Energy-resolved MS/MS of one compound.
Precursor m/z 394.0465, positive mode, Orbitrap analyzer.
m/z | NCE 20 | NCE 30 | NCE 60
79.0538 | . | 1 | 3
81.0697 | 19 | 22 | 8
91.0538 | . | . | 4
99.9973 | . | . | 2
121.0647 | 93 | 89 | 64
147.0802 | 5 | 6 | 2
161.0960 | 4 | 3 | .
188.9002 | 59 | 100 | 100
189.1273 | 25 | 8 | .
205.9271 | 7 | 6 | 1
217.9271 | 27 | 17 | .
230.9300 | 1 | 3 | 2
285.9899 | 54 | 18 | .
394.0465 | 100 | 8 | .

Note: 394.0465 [C18H21BrNO2S+] is the top peak at low CE, replaced by 188.9002 [C5H2BrOS+] once the energy is high.
ADDUCT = [M+H]+
FRAGMENTS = 285.9899 C11H13BrNOS+, 217.9271 C6H5BrNOS+, 189.1273 C13H17O+, 188.9002 C5H2BrOS+, 121.0647 C8H9O+, 81.0697 C6H9+
FORMULA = C18H20BrNO2S
SMILES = COc1ccc(C2CCCCN(C(=O)c3cc(Br)cs3)C2)cc1
